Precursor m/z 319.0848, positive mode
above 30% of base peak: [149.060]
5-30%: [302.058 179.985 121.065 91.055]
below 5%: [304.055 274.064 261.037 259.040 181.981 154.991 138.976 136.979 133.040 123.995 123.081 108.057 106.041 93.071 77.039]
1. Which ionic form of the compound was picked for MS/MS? [M+H]+
2. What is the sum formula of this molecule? C16H15ClN2O3
3. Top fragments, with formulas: 302.058 C16H13ClNO3+, 179.985 C8H3ClNO2+, 149.060 C9H9O2+, 121.065 C8H9O+, 91.055 C7H7+
4. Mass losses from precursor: H3N (ammonia) to 302.058
5. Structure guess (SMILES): COc1cc(C(=O)Nc2ccc(Cl)c(C(N)=O)c2)ccc1C
6. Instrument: Bruker timsTOF Pro 2
7. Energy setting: 40 eV
8. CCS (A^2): 180.1
